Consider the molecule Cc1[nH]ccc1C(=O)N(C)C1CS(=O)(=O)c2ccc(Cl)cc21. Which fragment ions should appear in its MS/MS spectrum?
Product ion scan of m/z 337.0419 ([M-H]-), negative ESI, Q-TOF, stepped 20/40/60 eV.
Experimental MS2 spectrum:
30-100%: [166.0433,230.0051]
0-5%: [80.0514,130.0665,255.0694,273.0815,337.0426]
Ion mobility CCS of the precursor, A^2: 176.8
